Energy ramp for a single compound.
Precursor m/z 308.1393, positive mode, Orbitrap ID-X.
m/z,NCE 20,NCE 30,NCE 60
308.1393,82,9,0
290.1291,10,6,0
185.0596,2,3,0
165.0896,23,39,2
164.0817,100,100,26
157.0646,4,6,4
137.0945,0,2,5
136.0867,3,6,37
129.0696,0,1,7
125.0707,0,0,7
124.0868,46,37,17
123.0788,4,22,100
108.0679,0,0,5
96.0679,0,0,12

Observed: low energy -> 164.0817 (C8H10N3O+) base peak; high energy -> 123.0788 (C6H9N3+) base peak.
1. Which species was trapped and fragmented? [M+H]+
2. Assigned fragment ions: 290.1291 C18H16N3O+, 165.0896 C8H11N3O+, 164.0817 C8H10N3O+, 136.0867 C7H10N3+, 124.0868 C6H10N3+, 123.0788 C6H9N3+
3. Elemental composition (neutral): C18H17N3O2
4. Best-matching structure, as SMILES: Cc1cc(C)nc(NC(=O)COc2ccc3ccccc3c2)n1
